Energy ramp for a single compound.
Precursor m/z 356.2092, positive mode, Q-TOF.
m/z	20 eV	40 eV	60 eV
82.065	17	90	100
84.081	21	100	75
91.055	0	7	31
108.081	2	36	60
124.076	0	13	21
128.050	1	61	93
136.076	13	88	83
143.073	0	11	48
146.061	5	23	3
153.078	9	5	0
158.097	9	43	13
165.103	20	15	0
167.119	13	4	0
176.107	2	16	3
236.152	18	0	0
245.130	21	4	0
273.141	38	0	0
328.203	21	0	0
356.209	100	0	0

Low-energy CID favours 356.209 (C19H26N5O2+), whereas high-energy CID favours 82.065 (C5H8N+).
Adduct	[M+H]+
Formula	C19H25N5O2
Smiles	Cc1c(C(=O)N2CCOC(c3ccccc3)C2)nnn1C1CCNCC1
